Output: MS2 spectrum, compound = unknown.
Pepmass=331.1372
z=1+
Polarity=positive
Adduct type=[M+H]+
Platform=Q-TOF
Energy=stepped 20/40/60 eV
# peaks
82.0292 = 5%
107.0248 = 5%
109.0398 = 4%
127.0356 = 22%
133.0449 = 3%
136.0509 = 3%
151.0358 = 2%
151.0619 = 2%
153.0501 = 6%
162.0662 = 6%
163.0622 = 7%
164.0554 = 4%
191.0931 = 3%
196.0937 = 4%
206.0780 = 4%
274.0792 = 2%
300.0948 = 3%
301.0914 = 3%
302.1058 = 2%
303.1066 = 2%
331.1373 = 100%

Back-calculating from [M+H]+, 331.1372 - 1.0073 yields a neutral mass of 330.1299 Da.
Taking C17H16F2N4O from the 57 candidates at 10 ppm (+2.1 ppm error, RDBE 11).
Fragment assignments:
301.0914 C15H11F2N4O+, loss of C2H6
300.0948 C16H12F2N3O+, loss of CH5N
196.0937 C11H12F2N+, loss of C6H5N3O
191.0931 C9H11N4O+, loss of C8H6F2
163.0622 C7H7N4O+, loss of C10H10F2
162.0662 C8H8N3O+, loss of C9H9F2N
153.0501 C9H7F2+, loss of C8H10N4O
133.0449 C9H6F+, loss of C8H11FN4O
127.0356 C7H5F2+, loss of C10H12N4O
Substructures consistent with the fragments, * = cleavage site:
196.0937 *N1CCCC(c2cc(F)ccc2F)C1
127.0356 *C(*)c1cc(F)ccc1F
Record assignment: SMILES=Cc1noc2ncnc(N3CCCC(c4cc(F)ccc4F)C3)c12; formula=C17H16F2N4O
